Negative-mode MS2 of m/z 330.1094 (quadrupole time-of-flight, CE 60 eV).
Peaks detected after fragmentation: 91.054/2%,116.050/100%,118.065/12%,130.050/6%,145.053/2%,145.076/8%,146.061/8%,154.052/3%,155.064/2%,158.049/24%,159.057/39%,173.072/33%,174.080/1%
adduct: [M-H]-
formula: C16H17N3O5
name: 4-[2-(8-methyl-4-oxo-3,4-dihydroquinazolin-3-yl)acetyl]morpholine-3-carboxylic acid
smiles: Cc1cccc2c(=O)n(CC(=O)N3CCOCC3C(=O)O)cnc12
